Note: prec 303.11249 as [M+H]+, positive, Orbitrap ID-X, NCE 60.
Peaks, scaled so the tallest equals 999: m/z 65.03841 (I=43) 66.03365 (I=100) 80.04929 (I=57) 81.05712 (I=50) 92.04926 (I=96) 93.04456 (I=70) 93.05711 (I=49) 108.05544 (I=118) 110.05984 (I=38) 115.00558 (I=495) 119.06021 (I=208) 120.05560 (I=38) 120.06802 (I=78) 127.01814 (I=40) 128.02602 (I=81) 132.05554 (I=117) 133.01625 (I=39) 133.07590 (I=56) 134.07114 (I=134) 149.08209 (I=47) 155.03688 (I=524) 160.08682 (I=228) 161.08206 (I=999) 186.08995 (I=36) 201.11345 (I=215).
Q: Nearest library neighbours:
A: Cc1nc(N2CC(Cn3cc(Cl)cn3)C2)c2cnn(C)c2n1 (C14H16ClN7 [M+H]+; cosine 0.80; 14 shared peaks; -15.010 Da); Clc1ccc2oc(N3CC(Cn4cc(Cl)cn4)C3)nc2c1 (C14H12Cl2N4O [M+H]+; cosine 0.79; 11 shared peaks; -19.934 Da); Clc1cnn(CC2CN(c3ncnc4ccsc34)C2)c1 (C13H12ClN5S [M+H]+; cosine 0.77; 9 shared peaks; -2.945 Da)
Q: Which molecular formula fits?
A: C14H15ClN6
Q: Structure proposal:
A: C1(Cn2cc(Cl)cn2)CN(c2cc(C)nc3ccnn23)C1
Q: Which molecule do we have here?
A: 4-chloro-1-[(1-{5-methylpyrazolo[1,5-a]pyrimidin-7-yl}azetidin-3-yl)methyl]-1H-pyrazole
